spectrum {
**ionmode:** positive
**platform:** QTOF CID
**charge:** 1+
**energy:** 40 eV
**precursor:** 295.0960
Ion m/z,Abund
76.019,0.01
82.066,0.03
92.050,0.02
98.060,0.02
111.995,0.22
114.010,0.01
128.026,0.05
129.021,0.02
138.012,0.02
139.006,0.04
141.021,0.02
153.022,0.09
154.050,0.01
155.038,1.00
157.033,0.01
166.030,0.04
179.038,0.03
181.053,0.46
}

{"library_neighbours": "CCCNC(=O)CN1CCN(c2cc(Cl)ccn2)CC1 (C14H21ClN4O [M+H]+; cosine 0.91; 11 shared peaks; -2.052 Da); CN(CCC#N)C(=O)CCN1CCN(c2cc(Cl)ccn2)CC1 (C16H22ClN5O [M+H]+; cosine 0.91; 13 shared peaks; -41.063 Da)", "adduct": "[M+H-NH3]+", "candidate_formulas": "C13H18ClN5O2 (+1.2 ppm), C11H19F6NS (+3.3 ppm), C8H19Cl2N9 (+3.9 ppm); 43 CHNOPSFCl formulas within 10 ppm", "formula": "C13H18ClN5O2", "precursor_ion": "C13H16ClN4O2+", "groups": "amide; imide; tertiary amine; urea; pyridine; piperazine; aryl chloride", "smiles": "NC(=O)NC(=O)CCN1CCN(c2cc(Cl)ccn2)CC1", "name": "{3-[4-(4-chloropyridin-2-yl)piperazin-1-yl]propanoyl}urea"}
